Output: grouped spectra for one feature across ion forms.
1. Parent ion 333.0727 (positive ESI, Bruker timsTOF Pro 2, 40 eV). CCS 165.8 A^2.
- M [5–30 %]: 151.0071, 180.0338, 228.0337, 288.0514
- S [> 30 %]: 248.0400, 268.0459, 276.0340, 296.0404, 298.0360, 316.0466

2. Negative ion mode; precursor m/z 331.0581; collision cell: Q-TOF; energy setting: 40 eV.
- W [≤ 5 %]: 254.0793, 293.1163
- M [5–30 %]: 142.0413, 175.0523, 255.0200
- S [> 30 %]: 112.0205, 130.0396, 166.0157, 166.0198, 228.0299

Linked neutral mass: 332.0654 from 333.0727 as [M+H]+, 332.0654 from 331.0581 as [M-H]-
FORMULA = C13H12ClF3N4O
FRAGMENTS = from the [M-H]- precursor, 142.0413 C8H4N3-; 130.0396 C7H4N3-; 112.0205 C5H3FNO-
SMILES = Cc1c(Cl)cnc(N2CC(C(N)=O)C(C(F)(F)F)C2)c1C#N
